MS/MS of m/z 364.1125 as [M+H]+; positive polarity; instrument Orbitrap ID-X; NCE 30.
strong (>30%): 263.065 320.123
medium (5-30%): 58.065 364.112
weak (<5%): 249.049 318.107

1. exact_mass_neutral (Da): 363.1053
2. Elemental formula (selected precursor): C17H19FN3O3S+
3. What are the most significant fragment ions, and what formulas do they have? 320.123 C16H19FN3OS+, 318.107 C16H17FN3OS+, 263.065 C13H12FN2OS+, 58.065 C3H8N+
4. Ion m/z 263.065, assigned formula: C13H12FN2OS+
5. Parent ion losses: CO2 (carbon dioxide) to 320.123, CH2O2 (formic acid (or H2O + CO)) to 318.107
6. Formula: C17H18FN3O3S
7. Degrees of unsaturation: 10
8. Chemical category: Quinolines and derivatives / Quinoline carboxylic acids
9. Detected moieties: carboxylic acid, tertiary amine, aniline nitrogen, thioether, benzene ring, pyridine, piperazine
10. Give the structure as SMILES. CN1CCN(c2c(F)cc3c(=O)c(C(=O)O)cn4c3c2SCC4)CC1
11. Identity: Rufloxacin
